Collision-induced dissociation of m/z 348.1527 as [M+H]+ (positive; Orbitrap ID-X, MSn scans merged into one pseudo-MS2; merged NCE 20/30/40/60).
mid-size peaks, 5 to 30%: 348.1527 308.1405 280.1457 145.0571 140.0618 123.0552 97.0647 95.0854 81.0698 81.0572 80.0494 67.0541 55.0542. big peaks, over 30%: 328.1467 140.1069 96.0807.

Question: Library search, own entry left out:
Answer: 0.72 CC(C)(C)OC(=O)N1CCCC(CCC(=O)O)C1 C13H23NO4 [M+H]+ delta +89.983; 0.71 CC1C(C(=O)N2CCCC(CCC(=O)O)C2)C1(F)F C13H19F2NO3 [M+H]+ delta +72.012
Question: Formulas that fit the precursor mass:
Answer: C11H19F2N9S (+0.6 ppm), C15H20F3N3O3 (-0.7 ppm), C10H18FN9O4 (-3.3 ppm), C8H17F4N9O2 (+3.7 ppm); 31 CHNOPSFCl formulas within 5 ppm
Question: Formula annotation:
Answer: C15H20F3N3O3
Question: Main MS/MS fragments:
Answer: 328.1467 C15H20F2N3O3+; 145.0571 C6H7F2N2+; 140.1069 C8H14NO+; 96.0807 C6H10N+; 81.0698 C6H9+
Question: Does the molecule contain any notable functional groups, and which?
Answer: carboxylic acid; amide; piperidine; pyrazole; trifluoromethyl
Question: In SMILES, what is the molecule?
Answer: Cn1cc(CC(=O)N2CCCC(CCC(=O)O)C2)c(C(F)(F)F)n1
